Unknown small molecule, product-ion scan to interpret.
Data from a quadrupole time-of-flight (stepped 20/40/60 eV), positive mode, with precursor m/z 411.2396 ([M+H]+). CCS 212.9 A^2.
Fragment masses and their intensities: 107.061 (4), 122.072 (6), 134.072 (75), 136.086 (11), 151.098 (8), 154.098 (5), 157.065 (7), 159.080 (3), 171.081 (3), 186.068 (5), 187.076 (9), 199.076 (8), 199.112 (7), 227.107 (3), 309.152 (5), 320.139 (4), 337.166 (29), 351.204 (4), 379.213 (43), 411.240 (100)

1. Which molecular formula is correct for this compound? C23H30N4O3
2. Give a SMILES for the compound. c1cc(C(C)C)cc2c1OCCC21CC1C(=O)NC1CCc2nc(COC)nn2C1
